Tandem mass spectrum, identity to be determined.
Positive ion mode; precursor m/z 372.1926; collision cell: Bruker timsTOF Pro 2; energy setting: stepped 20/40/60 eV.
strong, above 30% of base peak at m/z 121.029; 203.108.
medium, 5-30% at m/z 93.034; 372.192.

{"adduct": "[M+H]+", "formula": "C20H25N3O4", "name": "(3R,5R)-1-[4-(cyclohexyloxy)benzoyl]-5-(5-methyl-1,3,4-oxadiazol-2-yl)pyrrolidin-3-ol", "smiles": "c1cc(C(=O)N2CC(O)CC2c2nnc(C)o2)ccc1OC1CCCCC1"}
